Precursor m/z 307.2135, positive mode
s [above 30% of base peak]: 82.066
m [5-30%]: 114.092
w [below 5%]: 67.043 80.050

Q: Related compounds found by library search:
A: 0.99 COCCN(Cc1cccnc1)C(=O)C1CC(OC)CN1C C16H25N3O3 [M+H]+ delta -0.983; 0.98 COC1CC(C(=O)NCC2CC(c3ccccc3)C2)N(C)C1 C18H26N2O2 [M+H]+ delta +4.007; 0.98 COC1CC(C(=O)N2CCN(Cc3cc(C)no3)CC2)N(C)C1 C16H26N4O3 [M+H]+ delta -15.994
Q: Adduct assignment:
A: [M+H]+
Q: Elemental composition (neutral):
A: C16H26N4O2
Q: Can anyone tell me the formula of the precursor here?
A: C16H27N4O2+
Q: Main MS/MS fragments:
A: 114.092 C6H12NO+; 82.066 C5H8N+
Q: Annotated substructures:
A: amide, methoxy, tertiary amine, pyrrolidine, pyrazole
Q: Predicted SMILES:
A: COC1CC(C(=O)Nc2cnn(C3CCCC3)c2C)N(C)C1
Q: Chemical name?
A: (2S,4S)-N-(1-cyclopentyl-5-methyl-1H-pyrazol-4-yl)-4-methoxy-1-methylpyrrolidine-2-carboxamide
Q: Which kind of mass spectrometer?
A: Bruker timsTOF Pro 2
Q: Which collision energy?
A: 60 eV
Q: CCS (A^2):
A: 177.4
